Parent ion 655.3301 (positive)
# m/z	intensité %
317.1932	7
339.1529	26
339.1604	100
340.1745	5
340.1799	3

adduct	[2M+Na]+
formula	C17H21FN4O
instrument	Bruker timsTOF Pro 2
collision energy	20 eV
ccs	243.3
